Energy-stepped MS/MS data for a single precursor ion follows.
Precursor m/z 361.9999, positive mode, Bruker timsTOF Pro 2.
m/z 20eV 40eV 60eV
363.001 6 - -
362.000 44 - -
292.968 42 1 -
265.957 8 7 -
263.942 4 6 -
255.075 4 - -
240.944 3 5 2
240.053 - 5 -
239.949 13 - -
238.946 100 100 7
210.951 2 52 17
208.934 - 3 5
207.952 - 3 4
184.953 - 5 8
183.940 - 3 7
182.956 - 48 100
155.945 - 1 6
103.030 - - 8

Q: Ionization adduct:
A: [M+H]+
Q: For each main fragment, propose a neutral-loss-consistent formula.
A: 210.951 C7H4BrN2O+; 182.956 C6H4BrN2+
Q: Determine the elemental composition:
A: C12H8BrN7O2
Q: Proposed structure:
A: Cn1cc(-c2noc(-c3cc(Br)cc4[nH]c(=O)[nH]c34)n2)nn1
